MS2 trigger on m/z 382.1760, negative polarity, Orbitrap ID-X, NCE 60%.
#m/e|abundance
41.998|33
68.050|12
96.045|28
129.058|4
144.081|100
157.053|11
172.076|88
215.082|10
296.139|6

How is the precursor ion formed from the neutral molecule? [M+HCOO]-. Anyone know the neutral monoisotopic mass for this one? 337.1790. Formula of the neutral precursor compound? C20H23N3O2. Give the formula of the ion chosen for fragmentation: C21H24N3O4-. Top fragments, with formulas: 172.076 C11H10NO-; 144.081 C10H10N-; 96.045 C5H6NO-; 68.050 C4H6N-; 41.998 CNO-. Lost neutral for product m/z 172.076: C10H14N2O3. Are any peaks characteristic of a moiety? 41.998 = cyanate. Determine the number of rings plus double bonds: 11. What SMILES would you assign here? CN(CCCc1cc(-c2ccccc2)no1)C(=O)C1(C#N)CCCC1.
